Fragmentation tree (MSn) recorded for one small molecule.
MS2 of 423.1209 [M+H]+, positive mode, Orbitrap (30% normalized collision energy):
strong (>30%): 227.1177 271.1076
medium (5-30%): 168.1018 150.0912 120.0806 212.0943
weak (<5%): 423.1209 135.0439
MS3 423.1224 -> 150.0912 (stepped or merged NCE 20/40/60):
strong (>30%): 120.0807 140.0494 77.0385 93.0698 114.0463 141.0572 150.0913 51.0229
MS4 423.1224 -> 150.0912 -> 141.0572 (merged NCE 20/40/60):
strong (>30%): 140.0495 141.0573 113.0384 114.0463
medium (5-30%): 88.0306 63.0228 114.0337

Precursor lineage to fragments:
C22H20ClN4O3+ -(C13H8ClN3O2)-> C9H12NO+
{"formula": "C22H19ClN4O3", "smiles": "Cc1cnc(Cn2cccc(-c3nc(-c4ccccc4Cl)no3)c2=O)c(C)c1OC"}
